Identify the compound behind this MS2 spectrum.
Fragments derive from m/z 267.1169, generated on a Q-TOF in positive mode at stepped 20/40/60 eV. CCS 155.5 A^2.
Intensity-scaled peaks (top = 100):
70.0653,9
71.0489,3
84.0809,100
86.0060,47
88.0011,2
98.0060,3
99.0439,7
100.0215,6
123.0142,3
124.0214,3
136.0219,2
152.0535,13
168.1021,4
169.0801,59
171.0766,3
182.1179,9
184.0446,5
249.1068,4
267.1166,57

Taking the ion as [M+H]+, the neutral mass is 267.1169 - 1.0073 = 266.1096 Da.
Accurate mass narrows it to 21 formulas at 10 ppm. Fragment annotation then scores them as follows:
C10H19FN2O3S -1.6 ppm, 92%
C13H18N2O2S +2.7 ppm, 98%
C8H19ClN6S +5.9 ppm, 85%
C10H16F2N2O4 +6.8 ppm, 97%
While C13H18N2O2S and C10H16F2N2O4 explain an equal share of the peaks, the assignment goes to C13H18N2O2S (+2.7 ppm, RDBE 6).
Product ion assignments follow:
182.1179 C10H16NO2+, loss of C3H3NS
169.0801 C8H13N2S+, loss of C5H6O2
152.0535 C8H10NS+, loss of C5H9NO2
86.0060 C3H4NS+, loss of C10H15NO2
84.0809 C5H10N+, loss of C8H9NO2S; tetrahydropyridinium (piperidine type)
Here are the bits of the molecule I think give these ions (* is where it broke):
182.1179 *C1CCCCN1C(=O)C1CCOC1
169.0801 *N1CCCCC1c1nccs1
152.0535 *CCCCC(*)c1nccs1
86.0060 *c1nccs1
This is 1-(oxolane-3-carbonyl)-2-(1,3-thiazol-2-yl)piperidine (C13H18N2O2S): O=C(C1CCOC1)N1CCCCC1c1nccs1
